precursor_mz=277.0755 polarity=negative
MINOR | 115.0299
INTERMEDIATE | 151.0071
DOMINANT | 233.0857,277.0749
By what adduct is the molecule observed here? [M-H]-. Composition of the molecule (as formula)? C14H15ClN2O2. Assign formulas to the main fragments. 233.0857 C13H14ClN2-, 151.0071 C7H4ClN2-, 115.0299 C7H3N2-. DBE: 8. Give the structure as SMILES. CC1(C(=O)O)CCN(c2c(Cl)cccc2C#N)CC1. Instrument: Bruker timsTOF Pro 2. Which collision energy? 20/40/60 eV combined. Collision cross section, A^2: 166.2.
